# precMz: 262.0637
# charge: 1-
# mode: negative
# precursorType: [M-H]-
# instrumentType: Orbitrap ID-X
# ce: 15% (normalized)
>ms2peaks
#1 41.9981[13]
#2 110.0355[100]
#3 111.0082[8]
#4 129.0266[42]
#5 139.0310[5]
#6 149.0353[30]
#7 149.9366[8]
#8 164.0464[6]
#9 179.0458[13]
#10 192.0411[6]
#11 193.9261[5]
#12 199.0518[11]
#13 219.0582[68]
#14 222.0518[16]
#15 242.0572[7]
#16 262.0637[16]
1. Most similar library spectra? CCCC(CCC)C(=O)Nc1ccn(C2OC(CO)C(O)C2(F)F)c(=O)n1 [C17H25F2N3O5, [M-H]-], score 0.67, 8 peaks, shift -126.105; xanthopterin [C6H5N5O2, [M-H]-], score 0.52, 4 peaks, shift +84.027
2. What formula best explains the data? C9H11F2N3O4
3. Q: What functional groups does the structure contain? alcohol, pyrimidine
4. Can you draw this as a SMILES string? C1(CO)OC(n2ccc(N)nc2=O)C(F)(F)C1O
5. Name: gemcitabine
